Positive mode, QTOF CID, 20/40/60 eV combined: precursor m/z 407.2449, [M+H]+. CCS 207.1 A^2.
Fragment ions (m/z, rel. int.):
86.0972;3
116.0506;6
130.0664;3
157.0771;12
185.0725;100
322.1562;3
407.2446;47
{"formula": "C24H30N4O2", "groups": "amide; benzene ring; piperidine; pyrazole", "smiles": "Cc1ccn(-c2ccc(C(=O)N3CCC4(CC3)CC4C(=O)N3CCCCC3)cc2)n1"}
